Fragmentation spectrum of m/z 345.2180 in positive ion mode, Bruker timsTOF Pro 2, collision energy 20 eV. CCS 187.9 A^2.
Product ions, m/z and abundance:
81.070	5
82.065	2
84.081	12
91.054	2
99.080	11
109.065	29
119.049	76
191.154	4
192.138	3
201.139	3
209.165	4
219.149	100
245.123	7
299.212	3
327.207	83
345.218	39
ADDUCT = [M+H]+
FORMULA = C20H28N2O3
SMILES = Cc1ccccc1C(=O)NC1CCN(C(=O)C2(O)CCCCC2)CC1
